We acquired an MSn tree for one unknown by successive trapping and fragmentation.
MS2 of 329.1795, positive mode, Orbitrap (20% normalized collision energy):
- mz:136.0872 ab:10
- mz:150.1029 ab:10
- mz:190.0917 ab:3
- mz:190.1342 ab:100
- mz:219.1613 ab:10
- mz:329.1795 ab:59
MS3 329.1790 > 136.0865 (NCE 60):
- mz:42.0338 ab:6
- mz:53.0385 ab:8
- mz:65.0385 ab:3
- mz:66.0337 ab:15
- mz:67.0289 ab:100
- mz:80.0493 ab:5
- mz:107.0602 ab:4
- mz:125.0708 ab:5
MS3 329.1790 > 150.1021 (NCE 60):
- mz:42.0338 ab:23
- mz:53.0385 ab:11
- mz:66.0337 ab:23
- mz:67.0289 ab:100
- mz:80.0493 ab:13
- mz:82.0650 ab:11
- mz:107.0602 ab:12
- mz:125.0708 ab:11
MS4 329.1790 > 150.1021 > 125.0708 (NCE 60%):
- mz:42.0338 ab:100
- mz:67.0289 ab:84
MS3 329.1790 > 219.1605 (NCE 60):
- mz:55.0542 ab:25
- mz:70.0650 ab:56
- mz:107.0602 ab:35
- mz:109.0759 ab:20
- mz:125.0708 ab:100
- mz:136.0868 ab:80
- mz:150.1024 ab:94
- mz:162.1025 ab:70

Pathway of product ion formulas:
C18H25N4S+ -(C11H15NS)-> C7H10N3+
C18H25N4S+ -(C10H13NS)-> C8H12N3+
C18H25N4S+ -(C6H6S)-> C12H19N4+
Which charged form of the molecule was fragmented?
[M+H]+
What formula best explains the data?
C18H24N4S
Deduced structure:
Cc1cc(C)nc(N2CCC(N3CCc4sccc4C3)CC2)n1
